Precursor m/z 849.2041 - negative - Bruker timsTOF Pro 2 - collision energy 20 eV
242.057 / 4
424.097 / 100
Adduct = [2M-H]-
Formula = C21H19N3O5S
Fragments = 242.057 C12H8N3O3-
Rdbe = 14
Groups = amide; sulfone; benzene ring; furan; pyrimidine
Smiles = CS(=O)(=O)CC(NC(=O)Cn1cnc2c(oc3ccccc32)c1=O)c1ccccc1
